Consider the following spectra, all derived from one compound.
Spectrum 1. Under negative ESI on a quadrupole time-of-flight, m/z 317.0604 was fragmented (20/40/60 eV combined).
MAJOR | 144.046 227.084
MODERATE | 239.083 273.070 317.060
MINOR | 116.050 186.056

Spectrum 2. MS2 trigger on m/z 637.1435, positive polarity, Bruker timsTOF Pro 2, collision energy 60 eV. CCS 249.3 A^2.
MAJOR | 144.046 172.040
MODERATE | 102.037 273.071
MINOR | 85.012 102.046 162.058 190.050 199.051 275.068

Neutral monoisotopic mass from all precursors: 318.0677 from 317.0604 as [M-H]-; 318.0681 from 637.1435 as [2M+H]+.
{"formula": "C15H14N2O4S", "fragments": "from the [2M+H]+ precursor, 172.040 C10H6NO2+, 144.046 C9H6NO+, 102.037 C4H8NS+", "smiles": "O=C(NC1(C(=O)O)CCSC1)c1cc2ccccc2c(=O)[nH]1", "name": "3-(1-oxo-1,2-dihydroisoquinoline-3-amido)thiolane-3-carboxylic acid"}
